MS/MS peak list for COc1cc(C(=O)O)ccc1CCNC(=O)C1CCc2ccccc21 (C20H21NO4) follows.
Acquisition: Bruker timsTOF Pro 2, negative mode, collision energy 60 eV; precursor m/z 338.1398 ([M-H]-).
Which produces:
strong (>30%): 106.043 [C7H6O-] 135.069 [C8H9NO-]
medium (5-30%): 115.054 116.049 118.043 [C8H6O-] 150.033
weak (<5%): 119.053
